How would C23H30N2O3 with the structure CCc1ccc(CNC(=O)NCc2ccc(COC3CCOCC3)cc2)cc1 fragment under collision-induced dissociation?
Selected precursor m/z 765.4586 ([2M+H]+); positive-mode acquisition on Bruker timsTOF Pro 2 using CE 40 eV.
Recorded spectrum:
intense, >30%: [281.165 [C18H21N2O+]]
moderate, 5-30%: [238.159; 119.086 [C9H11+]; 383.232 [C23H31N2O3+]; 176.095 [C10H12N2O+]]
faint, <5%: [105.070 [C8H9+]; 163.087 [C9H11N2O+]; 134.096 [C9H12N+]]
Collision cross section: 280.4
